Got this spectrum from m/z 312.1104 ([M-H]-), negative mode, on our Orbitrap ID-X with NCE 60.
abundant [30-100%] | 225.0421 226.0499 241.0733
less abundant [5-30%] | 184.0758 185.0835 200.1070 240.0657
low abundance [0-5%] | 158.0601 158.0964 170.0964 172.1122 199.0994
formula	C15H15N5O3
rdbe	11
smiles	CC(C)c1ccc2c(c1)c(O)c(C(=O)c1nn[nH]n1)c(=O)n2C
